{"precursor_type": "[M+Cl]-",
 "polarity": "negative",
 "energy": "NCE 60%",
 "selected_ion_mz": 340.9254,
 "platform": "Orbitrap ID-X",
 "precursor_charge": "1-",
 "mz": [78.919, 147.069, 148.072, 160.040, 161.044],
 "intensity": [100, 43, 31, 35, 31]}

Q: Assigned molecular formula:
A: C13H8BrClN2
